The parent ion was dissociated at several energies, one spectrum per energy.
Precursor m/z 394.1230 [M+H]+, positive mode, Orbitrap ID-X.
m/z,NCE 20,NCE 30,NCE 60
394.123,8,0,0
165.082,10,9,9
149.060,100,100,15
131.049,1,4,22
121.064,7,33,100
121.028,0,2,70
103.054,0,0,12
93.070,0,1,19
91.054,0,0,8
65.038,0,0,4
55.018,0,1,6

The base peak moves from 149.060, C9H9O2+, at the lowest energy to 121.064, C8H9O+, at the highest.
Fragments: 149.060 C9H9O2+, 131.049 C9H7O+, 121.064 C8H9O+, 121.028 C7H5O2+, 103.054 C8H7+, 93.070 C7H9+
Formula: C18H20FN3O4S
Smiles: CCOc1ccccc1C(=O)NCCN1c2cc(F)ccc2N(C)S1(=O)=O
